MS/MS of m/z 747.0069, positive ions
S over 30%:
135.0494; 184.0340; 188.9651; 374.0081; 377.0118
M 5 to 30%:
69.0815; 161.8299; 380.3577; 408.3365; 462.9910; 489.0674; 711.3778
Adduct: [2M+H]+
Formula: C15H13ClFNO3S2
Rdbe: 9
Name: 8-chloro-6-fluoro-1-(5-methanesulfonylthiophene-2-carbonyl)-1,2,3,4-tetrahydroquinoline
Smiles: CS(=O)(=O)c1ccc(C(=O)N2CCCc3cc(F)cc(Cl)c32)s1
Instrument: Bruker timsTOF Pro 2
Collision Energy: 60 eV
Ccs: 237.2
